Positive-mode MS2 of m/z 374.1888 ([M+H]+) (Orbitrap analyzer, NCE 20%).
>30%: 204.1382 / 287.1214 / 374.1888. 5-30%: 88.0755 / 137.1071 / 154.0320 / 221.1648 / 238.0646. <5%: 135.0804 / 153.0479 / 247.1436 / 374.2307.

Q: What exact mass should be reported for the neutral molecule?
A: 373.1824
Q: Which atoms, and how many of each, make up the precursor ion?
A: C20H28N3O2S+
Q: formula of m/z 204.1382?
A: C13H18NO+
Q: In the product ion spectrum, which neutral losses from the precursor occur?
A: C4H9NO (morpholine) to 287.1214
Q: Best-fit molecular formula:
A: C20H27N3O2S
Q: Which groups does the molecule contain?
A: amide; tertiary amine; benzene ring; morpholine; thiazole
Q: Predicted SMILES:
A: CCc1csc(CC(=O)NC(CN2CCOCC2)c2ccc(C)cc2)n1
